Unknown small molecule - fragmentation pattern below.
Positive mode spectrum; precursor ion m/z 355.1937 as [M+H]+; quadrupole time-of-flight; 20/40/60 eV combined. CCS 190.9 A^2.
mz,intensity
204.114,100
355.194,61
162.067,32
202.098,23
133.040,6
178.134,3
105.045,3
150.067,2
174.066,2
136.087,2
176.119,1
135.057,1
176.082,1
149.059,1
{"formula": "C20H23FN4O", "groups": "aniline nitrogen, urea, benzene ring, pyridine, pyrrolidine, aryl fluoride", "smiles": "Cc1nc(N2CCCC2)ccc1NC(=O)NC1(c2ccccc2F)CC1", "name": "3-[1-(2-fluorophenyl)cyclopropyl]-1-[2-methyl-6-(pyrrolidin-1-yl)pyridin-3-yl]urea"}
